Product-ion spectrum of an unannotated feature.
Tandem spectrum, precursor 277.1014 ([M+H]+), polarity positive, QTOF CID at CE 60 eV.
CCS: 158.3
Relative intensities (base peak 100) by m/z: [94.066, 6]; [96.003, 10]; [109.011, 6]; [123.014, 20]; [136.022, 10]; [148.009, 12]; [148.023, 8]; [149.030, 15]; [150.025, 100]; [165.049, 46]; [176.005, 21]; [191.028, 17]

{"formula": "C14H16N2O2S", "smiles": "CC1OCCC1C(=O)N=c1sc2ccccc2n1C"}
